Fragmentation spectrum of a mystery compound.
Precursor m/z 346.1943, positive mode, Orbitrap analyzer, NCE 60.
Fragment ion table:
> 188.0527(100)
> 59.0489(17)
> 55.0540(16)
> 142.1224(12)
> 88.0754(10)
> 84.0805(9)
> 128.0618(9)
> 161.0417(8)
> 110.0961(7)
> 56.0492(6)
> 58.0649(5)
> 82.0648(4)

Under [M+H]+, neutral M equals 346.1943 - 1.0073 = 345.1870 Da.
Accurate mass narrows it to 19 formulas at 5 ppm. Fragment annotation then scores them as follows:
C9H25F2N9OS -0.2 ppm, 96%
C11H23N9O4 -0.8 ppm, 96%
C19H27N3OS -1.3 ppm, 100%
C13H26F3N3O4 -1.5 ppm, 90%
C16H25F2N3O3 +1.8 ppm, 47%
Preferred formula C19H27N3OS -- -1.3 ppm, RDBE 8, strongest fragment support.
Product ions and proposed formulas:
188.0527 C11H10NS+, loss of C8H18N2O
142.1224 C8H16NO+, loss of C11H12N2S
88.0754 C4H10NO+, loss of C15H18N2S
59.0489 C3H7O+, loss of C16H21N3S
55.0540 C4H7+, loss of C15H21N3OS
Final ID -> COCCN1CCC(NCc2ccc(-c3scnc3C)cc2)CC1 | C19H27N3OS
